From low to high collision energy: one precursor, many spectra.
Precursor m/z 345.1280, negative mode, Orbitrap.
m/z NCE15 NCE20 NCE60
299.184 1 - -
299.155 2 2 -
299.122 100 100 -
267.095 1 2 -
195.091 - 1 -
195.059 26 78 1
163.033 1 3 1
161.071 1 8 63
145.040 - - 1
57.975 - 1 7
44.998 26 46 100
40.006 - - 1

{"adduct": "[M+HCOO]-", "formula": "C17H20N2OS", "smiles": "COc1ccccc1CNC(=S)NCCc1ccccc1"}
